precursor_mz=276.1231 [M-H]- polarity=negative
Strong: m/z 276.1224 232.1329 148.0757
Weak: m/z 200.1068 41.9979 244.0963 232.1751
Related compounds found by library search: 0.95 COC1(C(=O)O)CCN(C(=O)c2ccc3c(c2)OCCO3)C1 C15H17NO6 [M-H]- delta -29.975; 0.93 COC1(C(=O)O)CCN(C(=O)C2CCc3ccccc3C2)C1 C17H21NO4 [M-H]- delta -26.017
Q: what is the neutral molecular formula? C15H19NO4
What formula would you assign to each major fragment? 232.1329 C14H18NO2-; 200.1068 C13H14NO-; 148.0757 C9H10NO-
What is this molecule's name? 1-(2-ethylbenzoyl)-3-methoxypyrrolidine-3-carboxylic acid
Give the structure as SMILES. CCc1ccccc1C(=O)N1CCC(OC)(C(=O)O)C1
Instrument: Orbitrap ID-X
Energy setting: 20% (normalized)
